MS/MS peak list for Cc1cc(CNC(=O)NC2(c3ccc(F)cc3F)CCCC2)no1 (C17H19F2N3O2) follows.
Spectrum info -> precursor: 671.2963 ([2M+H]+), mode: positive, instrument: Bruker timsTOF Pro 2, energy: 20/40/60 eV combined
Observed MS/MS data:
strong (>30%): 113.070 [C5H9N2O+] 156.077 [C6H10N3O2+]
medium (5-30%): 113.074 140.051 181.081 [C11H11F2+]
Ion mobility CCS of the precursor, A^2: 236.2
